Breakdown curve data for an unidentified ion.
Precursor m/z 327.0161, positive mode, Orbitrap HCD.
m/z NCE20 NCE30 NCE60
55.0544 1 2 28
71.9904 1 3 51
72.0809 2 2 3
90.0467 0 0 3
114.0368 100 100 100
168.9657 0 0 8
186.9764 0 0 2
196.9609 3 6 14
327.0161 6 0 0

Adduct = [M+H]+
Fragments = 196.9609 C8H6BrO+; 114.0368 C5H8NS+; 71.9904 C2H2NS+; 55.0544 C4H7+
Formula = C13H15BrN2OS
Smiles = Cc1ccc(C(=O)NC(=S)N2CCCC2)cc1Br
Name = 3-bromo-4-methyl-N-(1-pyrrolidinylcarbothioyl)benzamide
